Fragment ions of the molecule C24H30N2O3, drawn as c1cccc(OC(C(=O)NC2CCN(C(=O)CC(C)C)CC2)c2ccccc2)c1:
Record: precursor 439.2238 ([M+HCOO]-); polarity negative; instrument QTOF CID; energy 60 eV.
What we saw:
moderate [5–30 %]: 77.040 / 92.050 / 183.080. major [> 30 %]: 93.035 / 100.077 / 105.035 / 118.067 / 175.124.
Collision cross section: 214.7
